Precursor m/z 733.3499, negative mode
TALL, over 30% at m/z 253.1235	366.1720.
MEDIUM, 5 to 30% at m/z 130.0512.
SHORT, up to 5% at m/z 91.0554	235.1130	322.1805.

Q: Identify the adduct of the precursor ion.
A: [2M-H]-
Q: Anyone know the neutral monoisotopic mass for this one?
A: 367.1784
Q: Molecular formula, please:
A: C22H25NO4
Q: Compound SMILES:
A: O=C(O)C1COCCN1C(=O)CC(Cc1ccccc1)Cc1ccccc1
Q: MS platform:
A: Bruker timsTOF Pro 2
Q: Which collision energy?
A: 20/40/60 eV combined
Q: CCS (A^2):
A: 267.0
